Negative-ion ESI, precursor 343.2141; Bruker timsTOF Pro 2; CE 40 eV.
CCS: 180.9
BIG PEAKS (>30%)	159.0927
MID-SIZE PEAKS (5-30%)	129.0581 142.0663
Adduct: [M-H]-. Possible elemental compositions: C19H28N4O2 (+0.4 ppm), C14H31F3N4S (-2.3 ppm), C18H33ClN2O2 (-4.9 ppm), C13H30F2N4O4 (-6.2 ppm); 22 CHNOPSFCl formulas within 10 ppm. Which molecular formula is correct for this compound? C19H28N4O2. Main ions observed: 159.0927 C10H11N2-; 142.0663 C10H8N-; 129.0581 C9H7N-. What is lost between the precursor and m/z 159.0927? C9H16N2O2. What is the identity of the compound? 3-[2-(1H-indol-3-yl)ethyl]-1-[2-methyl-2-(morpholin-4-yl)propyl]urea. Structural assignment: CC(C)(CNC(=O)NCCc1c[nH]c2ccccc12)N1CCOCC1.
